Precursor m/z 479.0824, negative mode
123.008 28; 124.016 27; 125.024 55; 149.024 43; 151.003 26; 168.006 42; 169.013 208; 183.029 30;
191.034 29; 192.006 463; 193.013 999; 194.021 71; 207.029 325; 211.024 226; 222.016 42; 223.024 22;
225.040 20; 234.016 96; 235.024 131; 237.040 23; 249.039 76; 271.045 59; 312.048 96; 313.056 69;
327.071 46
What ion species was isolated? [M-H]-
Formula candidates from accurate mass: C21H25ClF3O3PS (-1.2 ppm), C21H20O13 (-1.5 ppm), C15H26Cl2N2O11 (-3.5 ppm), C17H21F5O8S (+4.1 ppm); 246 CHNOPSFCl formulas within 5 ppm
Molecular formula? C21H20O13
Write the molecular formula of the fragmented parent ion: C21H19O13-
Annotated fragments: 211.024 C9H7O6-; 207.029 C10H7O5-; 193.013 C9H5O5-; 192.006 C9H4O5-; 169.013 C7H5O5-
Inferred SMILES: COc1c(O)cc2c(c1O)C1OC(COC(=O)c3cc(O)c(O)c(O)c3)C(O)C(O)C1OC2=O
Record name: 11-o-Galloylbergenin
Has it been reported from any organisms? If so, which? Peltophorum africanum, Mallotus japonicus, Lotus japonicus and others
Which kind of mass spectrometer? Orbitrap ID-X
Energy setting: 45% (normalized)
